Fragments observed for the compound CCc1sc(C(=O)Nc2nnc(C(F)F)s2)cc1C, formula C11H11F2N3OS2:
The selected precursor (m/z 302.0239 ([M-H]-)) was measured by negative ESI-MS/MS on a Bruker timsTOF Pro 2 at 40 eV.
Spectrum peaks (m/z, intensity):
125.0428 167 C7H9S-
178.0206 153
193.0438 999
Ion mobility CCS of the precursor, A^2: 167.2
